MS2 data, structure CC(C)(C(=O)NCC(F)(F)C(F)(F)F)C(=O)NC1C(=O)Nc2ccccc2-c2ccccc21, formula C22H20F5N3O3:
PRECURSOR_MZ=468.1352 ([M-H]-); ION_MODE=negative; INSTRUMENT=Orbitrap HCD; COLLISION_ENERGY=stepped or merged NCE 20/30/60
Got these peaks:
strong (>30%): 468.1335 [C22H19F5N3O3-] 128.0126 [C3H2F4N-]
medium (5-30%): 448.1277 [C22H18F4N3O3-] 319.1077 318.0675 293.1287 276.1022 249.0663 [C7H10F5N2O2-] 223.0872 198.0545 [C7H8F4NO-] 88.0000 [C3F2N-] 86.0609 [C4H8NO-] 41.9982 [CNO-]
weak (<5%): 196.0762 [C13H10NO-] 180.0815 [C13H10N-] 178.0659 [C5H9F5N-] 178.0482 [C7H7F3NO-] 156.0467 [C7H7FNO2-] 103.9950 [C3F2NO-]
